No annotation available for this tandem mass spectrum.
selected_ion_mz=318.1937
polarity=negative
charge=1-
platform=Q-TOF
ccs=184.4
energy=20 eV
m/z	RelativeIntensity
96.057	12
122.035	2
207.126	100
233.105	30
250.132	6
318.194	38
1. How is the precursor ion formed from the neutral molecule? [M-H]-
2. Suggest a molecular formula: C16H25N5O2
3. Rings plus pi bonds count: 7
4. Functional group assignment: amide; urea; pyrazole; prenyl
5. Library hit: N-cyclopentyl-2-(4-{[(3-methylbut-2-en-1-yl)carbamoyl]amino}-1H-pyrazol-1-yl)acetamide
6. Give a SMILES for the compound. CC(C)=CCNC(=O)Nc1cnn(CC(=O)NC2CCCC2)c1
